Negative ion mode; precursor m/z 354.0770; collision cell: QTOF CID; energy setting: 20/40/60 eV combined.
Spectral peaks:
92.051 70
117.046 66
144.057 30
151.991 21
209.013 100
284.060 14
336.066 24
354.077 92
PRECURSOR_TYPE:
[M-H]-
Molecular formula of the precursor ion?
C17H13ClN5O2-
For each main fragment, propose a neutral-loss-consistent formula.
209.013 C9H6ClN2O2-, 117.046 C7H5N2-, 92.051 C6H6N-
What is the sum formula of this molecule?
C17H14ClN5O2
Detected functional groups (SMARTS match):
amide; benzene ring; aryl chloride
Name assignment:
N-[4-chloro-2-(methylcarbamoyl)phenyl]-2-phenyl-2H-1,2,3-triazole-4-carboxamide
Top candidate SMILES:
C(=O)(Nc1ccc(Cl)cc1C(=O)NC)c1cnn(-c2ccccc2)n1
